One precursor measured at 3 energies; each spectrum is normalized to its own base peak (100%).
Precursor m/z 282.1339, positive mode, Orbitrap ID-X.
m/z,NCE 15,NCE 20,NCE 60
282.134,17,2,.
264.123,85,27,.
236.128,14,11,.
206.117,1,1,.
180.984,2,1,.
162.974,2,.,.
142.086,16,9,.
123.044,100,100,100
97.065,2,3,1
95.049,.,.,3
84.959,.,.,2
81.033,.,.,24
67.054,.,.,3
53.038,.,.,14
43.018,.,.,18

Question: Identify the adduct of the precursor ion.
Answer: [M+H]+
Question: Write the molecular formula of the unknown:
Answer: C14H19NO5
Question: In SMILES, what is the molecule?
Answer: Cc1cc(C(=O)NCC2(C(=O)O)CCOCC2)c(C)o1
